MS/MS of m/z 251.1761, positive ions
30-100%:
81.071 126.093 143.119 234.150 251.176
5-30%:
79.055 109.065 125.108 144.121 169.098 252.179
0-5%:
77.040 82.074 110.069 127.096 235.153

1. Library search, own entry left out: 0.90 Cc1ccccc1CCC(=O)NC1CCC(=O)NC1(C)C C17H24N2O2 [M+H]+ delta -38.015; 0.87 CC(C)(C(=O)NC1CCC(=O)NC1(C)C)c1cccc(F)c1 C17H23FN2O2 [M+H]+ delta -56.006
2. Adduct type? [M+H]+
3. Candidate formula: C14H22N2O2
4. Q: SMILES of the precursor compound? C(C(N)=O)C1CCCN(C(=O)C2CC2C2CC2)C1
5. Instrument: Bruker timsTOF Pro 2
6. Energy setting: 20 eV
7. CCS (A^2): 159.0
